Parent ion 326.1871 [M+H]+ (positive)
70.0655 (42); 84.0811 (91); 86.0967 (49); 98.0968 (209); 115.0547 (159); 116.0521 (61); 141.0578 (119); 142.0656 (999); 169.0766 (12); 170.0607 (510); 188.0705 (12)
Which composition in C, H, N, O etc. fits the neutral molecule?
C19H23N3O2
Product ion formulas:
170.0607 C11H8NO+; 142.0656 C10H8N+; 141.0578 C10H7N+
Neutral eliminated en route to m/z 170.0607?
C8H16N2O
Detected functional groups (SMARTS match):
amide, lactam, benzene ring, pyridine
Proposed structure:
O=C1CCN(C(=O)Cc2ccc3cccnc3c2)CCCCCN1
Instrument:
Bruker timsTOF Pro 2
Energy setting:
60 eV
CCS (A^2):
170.5
